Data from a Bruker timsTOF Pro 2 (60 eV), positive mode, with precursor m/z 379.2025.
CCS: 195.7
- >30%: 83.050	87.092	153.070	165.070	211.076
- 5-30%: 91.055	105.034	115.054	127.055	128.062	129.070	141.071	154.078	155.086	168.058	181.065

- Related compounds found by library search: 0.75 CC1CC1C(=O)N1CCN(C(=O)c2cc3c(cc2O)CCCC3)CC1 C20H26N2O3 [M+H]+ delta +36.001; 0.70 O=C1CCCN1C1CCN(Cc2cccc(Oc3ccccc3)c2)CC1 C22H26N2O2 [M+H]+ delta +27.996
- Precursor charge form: [M+H]+
- What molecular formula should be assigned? C23H26N2O3
- Is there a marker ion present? 105.034 = benzoyl, 91.055 = benzyl/tropylium
- What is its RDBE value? 12
- Putative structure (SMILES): CC1CC1C(=O)N1CCN(C(=O)c2cc(Cc3ccccc3)ccc2O)CC1
- Common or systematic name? 4-benzyl-2-[4-(2-methylcyclopropanecarbonyl)piperazine-1-carbonyl]phenol
